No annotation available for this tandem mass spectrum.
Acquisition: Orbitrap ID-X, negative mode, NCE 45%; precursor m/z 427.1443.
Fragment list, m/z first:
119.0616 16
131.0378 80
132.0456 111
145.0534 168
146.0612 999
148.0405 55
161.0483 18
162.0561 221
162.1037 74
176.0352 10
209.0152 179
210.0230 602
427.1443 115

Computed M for [M-H]-: 427.1443 + 1.0073 = 428.1516
Only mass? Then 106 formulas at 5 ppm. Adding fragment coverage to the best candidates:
C13H20N10O7 -0.2 ppm, 100%
C11H22F2N10O4S +0.3 ppm, 100%
C21H24N4O4S -0.6 ppm, 100%
C19H18F2N8O2 -1.2 ppm, 100%
Spectrum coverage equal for C21H24N4O4S and C13H20N10O7. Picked C21H24N4O4S, -0.6 ppm, RDBE 12.
With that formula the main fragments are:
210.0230 C9H8NO3S-, loss of C12H15N3O
209.0152 C9H7NO3S-, loss of C12H16N3O
162.1037 C9H12N3-, loss of C12H11NO4S
146.0612 C9H8NO-, loss of C12H15N3O3S
145.0534 C9H7NO-, loss of C12H16N3O3S
132.0456 C8H6NO-, loss of C13H17N3O3S
131.0378 C8H5NO-, loss of C13H18N3O3S
Explained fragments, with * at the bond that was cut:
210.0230 *S(=O)(=O)c1ccc2c(c1)CC(=O)N2C
209.0152 *S(=O)(=O)c1ccc2c(c1)CC(=O)N2C
162.1037 *N1CCN(c2ccccn2)CC1
146.0612 *c1ccc2c(c1)CC(=O)N2C
Confirmed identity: 1-METHYL-5-{3-OXO-3-[4-(PYRIDIN-2-YL)PIPERAZIN-1-YL]PROPANESULFONYL}-2,3-DIHYDRO-1H-INDOL-2-ONE, C21H24N4O4S, CN1C(=O)Cc2cc(S(=O)(=O)CCC(=O)N3CCN(c4ccccn4)CC3)ccc21
